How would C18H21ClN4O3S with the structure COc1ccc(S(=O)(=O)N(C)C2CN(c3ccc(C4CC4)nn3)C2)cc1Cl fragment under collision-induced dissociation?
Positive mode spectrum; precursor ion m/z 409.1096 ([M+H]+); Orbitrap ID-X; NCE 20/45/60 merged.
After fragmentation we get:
ProductMz int
56.0493   0.021
57.0572   0.051
79.0540   0.038
119.0603  0.043
148.0868  0.818
160.0868  0.227
161.0947  0.073
169.0162  0.021
174.1027  0.090
203.1293  0.032
204.9722  0.027
226.0435  0.024
409.1096  1.000
